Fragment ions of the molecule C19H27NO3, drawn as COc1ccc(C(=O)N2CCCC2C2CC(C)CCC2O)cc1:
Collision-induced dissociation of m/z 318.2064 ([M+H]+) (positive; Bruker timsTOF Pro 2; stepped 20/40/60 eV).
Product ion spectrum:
strong (>30%): 135.0448 [C8H7O2+] 300.1964 [C19H26NO2+]
medium (5-30%): 77.0400 [C6H5+] 92.0268 [C6H4O+] 107.0501 [C7H7O+] 318.2075 [C19H28NO3+]
weak (<5%): 166.1601 [C11H20N+]
